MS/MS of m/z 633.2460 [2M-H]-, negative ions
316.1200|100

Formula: C17H19NO5
Precursor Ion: C34H37N2O10-
Smiles: c1c(C)c(C)cc2occ(CC(=O)N3CCOCC3C(=O)O)c12
Name: 4-[2-(5,6-dimethyl-1-benzofuran-3-yl)acetyl]morpholine-3-carboxylic acid
Instrument: Bruker timsTOF Pro 2
Collision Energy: 20 eV
Ccs: 237.8
